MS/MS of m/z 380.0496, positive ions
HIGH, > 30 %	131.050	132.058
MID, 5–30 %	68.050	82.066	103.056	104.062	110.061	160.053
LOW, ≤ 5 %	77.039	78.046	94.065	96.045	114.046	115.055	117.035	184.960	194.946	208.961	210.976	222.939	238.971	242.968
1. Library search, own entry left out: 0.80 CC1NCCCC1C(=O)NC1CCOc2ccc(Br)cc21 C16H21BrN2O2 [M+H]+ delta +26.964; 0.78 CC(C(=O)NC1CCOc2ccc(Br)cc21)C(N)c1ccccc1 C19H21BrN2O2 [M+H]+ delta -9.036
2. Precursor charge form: [M+H]+
3. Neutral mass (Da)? 379.0419
4. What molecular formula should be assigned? C17H18BrNO4
5. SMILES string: C=CCc1c(C(=O)OC)ccc(Br)c1OCc1c(C)noc1C
6. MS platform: Bruker timsTOF Pro 2
7. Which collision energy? 60 eV
8. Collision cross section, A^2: 179.4
